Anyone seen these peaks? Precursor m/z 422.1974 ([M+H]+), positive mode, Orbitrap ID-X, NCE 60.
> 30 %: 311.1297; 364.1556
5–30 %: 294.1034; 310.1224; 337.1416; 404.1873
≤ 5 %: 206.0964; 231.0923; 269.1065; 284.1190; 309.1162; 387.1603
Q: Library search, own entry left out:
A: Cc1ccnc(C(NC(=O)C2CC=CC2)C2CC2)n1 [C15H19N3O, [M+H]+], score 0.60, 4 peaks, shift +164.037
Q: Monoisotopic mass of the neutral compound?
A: 421.1903
Q: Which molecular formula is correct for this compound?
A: C26H23N5O
Q: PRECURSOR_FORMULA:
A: C26H24N5O+
Q: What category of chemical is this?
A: Organoheterocyclic compounds > Quinolines and derivatives > Phenylquinolines
Q: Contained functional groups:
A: alcohol; benzene ring; pyridine; imidazole
Q: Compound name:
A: Linsitinib
Q: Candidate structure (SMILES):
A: CC1(O)CC(c2nc(-c3ccc4ccc(-c5ccccc5)nc4c3)c3c(N)nccn23)C1
